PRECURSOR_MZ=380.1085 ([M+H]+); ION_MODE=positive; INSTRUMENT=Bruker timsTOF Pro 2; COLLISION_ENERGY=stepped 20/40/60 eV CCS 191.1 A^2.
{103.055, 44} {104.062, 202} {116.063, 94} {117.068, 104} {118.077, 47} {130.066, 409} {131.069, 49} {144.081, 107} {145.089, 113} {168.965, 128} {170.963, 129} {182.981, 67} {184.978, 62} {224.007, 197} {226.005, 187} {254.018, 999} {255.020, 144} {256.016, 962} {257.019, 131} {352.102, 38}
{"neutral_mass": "379.1008", "formula": "C16H22BrN5O", "precursor_ion": "C16H23BrN5O+", "fragments": "254.018 C11H13BrNO+; 224.007 C10H11BrN+; 168.965 C7H6Br+; 130.066 C9H8N+; 104.062 C8H8+", "name": "2-(4-bromophenyl)-4-[(1-butyl-1H-1,2,3,4-tetrazol-5-yl)methyl]morpholine", "smiles": "C(C)CCn1nnnc1CN1CCOC(c2ccc(Br)cc2)C1"}
